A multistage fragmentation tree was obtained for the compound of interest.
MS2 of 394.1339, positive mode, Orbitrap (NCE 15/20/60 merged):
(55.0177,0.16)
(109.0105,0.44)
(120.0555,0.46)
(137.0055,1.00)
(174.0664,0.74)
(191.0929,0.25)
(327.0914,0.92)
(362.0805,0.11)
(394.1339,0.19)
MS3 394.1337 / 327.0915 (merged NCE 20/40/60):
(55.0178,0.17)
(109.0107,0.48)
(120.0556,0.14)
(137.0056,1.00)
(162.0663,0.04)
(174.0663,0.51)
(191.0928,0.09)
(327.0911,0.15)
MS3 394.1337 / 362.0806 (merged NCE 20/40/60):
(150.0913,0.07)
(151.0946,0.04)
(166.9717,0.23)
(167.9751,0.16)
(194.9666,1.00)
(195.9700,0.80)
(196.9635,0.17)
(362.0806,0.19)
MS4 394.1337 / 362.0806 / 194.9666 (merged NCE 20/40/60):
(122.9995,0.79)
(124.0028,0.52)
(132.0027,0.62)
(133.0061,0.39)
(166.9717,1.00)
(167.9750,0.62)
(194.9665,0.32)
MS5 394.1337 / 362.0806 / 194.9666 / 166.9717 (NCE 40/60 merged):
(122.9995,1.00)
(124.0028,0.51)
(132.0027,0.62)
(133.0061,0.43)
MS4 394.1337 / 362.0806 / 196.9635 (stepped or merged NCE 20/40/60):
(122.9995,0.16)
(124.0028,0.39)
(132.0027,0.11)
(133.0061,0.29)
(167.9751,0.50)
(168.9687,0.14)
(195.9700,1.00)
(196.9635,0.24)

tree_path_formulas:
C20H20N5O2S+, minus C4H5N gives C16H15N4O2S+
C20H20N5O2S+, minus CH6N gives C19H14N4O2S+
{"adduct": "[M+H]+", "formula": "C20H19N5O2S", "smiles": "O=C(CC(c1ccsc1)n1cccc1)NCCc1nc(-c2ccccn2)no1"}
